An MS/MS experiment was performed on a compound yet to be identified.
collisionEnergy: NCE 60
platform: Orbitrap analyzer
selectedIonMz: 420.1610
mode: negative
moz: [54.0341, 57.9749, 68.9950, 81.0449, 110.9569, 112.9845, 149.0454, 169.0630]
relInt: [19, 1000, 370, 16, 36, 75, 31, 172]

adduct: [M-H]-
formula: C21H23N7OS
smiles: Cc1cccc(-c2nc3sc(N4CCCCC4)nn3c2NC(=O)c2ccnn2C)c1
